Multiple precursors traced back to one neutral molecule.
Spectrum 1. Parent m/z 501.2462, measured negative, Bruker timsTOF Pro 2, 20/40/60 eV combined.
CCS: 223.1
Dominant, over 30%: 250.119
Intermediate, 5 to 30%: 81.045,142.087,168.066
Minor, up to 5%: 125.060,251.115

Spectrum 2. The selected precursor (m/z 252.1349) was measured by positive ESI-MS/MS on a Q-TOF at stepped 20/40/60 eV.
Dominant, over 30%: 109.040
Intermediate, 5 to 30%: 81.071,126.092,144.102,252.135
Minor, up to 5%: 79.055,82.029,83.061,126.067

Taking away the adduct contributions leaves 251.1267 from 501.2462 as [2M-H]-; 251.1276 from 252.1349 as [M+H]+.
Anyone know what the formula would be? C12H17N3O3
What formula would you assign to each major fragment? from the [M+H]+ precursor, 144.102 C7H14NO2+, 126.092 C7H12NO+, 109.040 C5H5N2O+, 81.071 C6H9+
Give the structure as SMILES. Cc1[nH]ncc1C(=O)NC1CCC(C(=O)O)CC1
